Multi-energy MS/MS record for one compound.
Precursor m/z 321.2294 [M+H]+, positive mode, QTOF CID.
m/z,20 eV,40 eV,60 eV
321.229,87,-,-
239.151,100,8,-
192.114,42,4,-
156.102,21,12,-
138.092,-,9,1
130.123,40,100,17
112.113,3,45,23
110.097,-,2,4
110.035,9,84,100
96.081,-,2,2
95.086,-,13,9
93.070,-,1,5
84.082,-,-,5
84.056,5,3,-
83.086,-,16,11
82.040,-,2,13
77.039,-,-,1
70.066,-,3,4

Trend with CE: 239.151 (C11H19N4O2+) dominant early, 110.035 (C4H4N3O+) dominant late.
Q: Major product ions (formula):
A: 239.151 C11H19N4O2+; 192.114 C10H14N3O+; 156.102 C8H14NO2+; 130.123 C7H16NO+; 112.113 C7H14N+; 110.035 C4H4N3O+; 95.086 C7H11+; 83.086 C6H11+
Q: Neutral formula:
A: C17H28N4O2
Q: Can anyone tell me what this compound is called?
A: N-(1-cyclohexyl-1H-pyrazol-3-yl)-4-(hydroxymethyl)azepane-1-carboxamide
Q: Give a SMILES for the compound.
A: O=C(Nc1ccn(C2CCCCC2)n1)N1CCCC(CO)CC1
